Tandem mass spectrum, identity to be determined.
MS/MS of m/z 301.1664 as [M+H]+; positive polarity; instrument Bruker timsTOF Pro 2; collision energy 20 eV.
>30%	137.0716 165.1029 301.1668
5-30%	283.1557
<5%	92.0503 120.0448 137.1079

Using [M+H]+, the arithmetic 301.1664 - 1.0073 gives 300.1591 Da for M.
10 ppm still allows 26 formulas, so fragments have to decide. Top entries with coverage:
C16H20N4O2 +1.7 ppm, 98%
C14H25N2O3P -3.9 ppm, 96%
C9H17FN10O +6.8 ppm, 98%
Candidate C16H20N4O2 preferred (+1.7 ppm, RDBE 9); candidates such as C9H17FN10O achieve the same coverage only with more heteroatom kinds.
Fragment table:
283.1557 C16H19N4O+, loss of water (H2O)
165.1029 C9H13N2O+, loss of C7H8N2O
137.1079 C8H13N2+, loss of C8H8N2O2
137.0716 C7H9N2O+, loss of C9H12N2O
It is N-[(5,6-diethyl-3-oxo-2,3-dihydropyridazin-4-yl)methyl]-6-methylpyridine-2-carboxamide, C16H20N4O2; SMILES string CCc1n[nH]c(=O)c(CNC(=O)c2cccc(C)n2)c1CC.
